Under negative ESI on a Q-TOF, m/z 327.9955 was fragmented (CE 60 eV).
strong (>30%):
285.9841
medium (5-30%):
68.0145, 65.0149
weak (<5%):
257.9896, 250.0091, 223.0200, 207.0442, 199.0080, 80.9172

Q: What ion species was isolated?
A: [M-H]-
Q: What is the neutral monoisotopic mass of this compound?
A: 329.0026
Q: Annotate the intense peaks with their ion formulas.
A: 68.0145 C3H2NO-
Q: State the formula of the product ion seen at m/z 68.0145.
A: C3H2NO-
Q: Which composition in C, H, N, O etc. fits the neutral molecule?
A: C15H8ClN3O2S
Q: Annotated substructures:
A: benzene ring, thiophene, pyrimidine, aryl chloride
Q: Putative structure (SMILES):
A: O=c1[nH]c(-c2ccon2)nc2cc(-c3ccccc3Cl)sc12
